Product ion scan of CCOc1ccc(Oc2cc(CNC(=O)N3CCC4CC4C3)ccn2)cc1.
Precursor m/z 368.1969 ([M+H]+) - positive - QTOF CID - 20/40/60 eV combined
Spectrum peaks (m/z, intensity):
Abundant [over 30%]: m/z 368.199 [C21H26N3O3+], 271.109 [C15H15N2O3+], 243.078 [C13H11N2O3+]
Less abundant [5 to 30%]: m/z 201.079 [C12H11NO2+]
Low abundance [up to 5%]: m/z 225.067 [C13H9N2O2+], 151.051 [C7H7N2O2+], 242.070, 94.043 [C6H6O+], 172.076 [C11H10NO+], 150.043 [C7H6N2O2+], 134.048 [C7H6N2O+]
